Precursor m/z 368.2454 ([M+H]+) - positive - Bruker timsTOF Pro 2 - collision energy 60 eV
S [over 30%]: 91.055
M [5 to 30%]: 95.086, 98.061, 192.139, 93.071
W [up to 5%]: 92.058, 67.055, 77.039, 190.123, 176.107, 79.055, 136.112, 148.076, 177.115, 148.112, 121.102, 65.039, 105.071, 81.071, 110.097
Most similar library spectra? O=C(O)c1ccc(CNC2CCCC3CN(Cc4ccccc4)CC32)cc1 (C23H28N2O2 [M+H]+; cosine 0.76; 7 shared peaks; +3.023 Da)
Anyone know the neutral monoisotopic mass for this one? 367.2372
Give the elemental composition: C21H29N5O
Elemental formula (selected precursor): C21H30N5O+
Structure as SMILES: O=C(CCn1ccnn1)N1CCN(Cc2ccccc2)C2(CCCCC2)C1
